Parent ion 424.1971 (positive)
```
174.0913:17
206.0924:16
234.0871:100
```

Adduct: [M+H]+
Neutral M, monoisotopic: 423.1907
Which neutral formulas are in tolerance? C22H25N5O4 (-2.0 ppm), C22H28ClF2N3O (+2.2 ppm), C16H29F4NO7 (+4.3 ppm), C18H34Cl2F3NO2 (-4.8 ppm); 59 CHNOPSFCl formulas within 5 ppm
What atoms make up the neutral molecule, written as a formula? C22H25N5O4
MS2 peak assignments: 234.0871 C11H12N3O3+; 206.0924 C10H12N3O2+; 174.0913 C11H12NO+
Sum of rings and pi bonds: 13
Structural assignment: CC(=O)N1CCC(NC(=O)C2CCCCN2C(=O)c2ccc(=O)[nH]n2)c2ccccc21
MS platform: Orbitrap ID-X
Which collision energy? NCE 15%
